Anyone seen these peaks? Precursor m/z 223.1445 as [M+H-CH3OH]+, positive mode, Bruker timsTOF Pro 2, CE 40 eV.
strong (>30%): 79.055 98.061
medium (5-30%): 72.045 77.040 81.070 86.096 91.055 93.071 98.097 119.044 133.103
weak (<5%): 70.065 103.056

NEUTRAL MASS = 254.1630
FORMULA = C13H22N2O3
PRECURSOR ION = C12H19N2O2+
FRAGMENTS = 98.097 C6H12N+; 98.061 C5H8NO+; 79.055 C6H7+
SMILES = COCC1(CNC(=O)C2CCCC(=O)N2)CCC1
